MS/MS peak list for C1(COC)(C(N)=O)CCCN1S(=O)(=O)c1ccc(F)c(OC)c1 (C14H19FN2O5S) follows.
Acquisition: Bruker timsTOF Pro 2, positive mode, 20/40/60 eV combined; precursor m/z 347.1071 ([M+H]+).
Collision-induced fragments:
strong (>30%): 112.0759 125.0400 302.0861
medium (5-30%): 77.0387 80.0495 81.0448 82.0653 95.0293 97.0468 98.0601 109.0762 110.0165 114.0913 141.1026 153.0463 189.0017 304.0840
CCS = 173.2
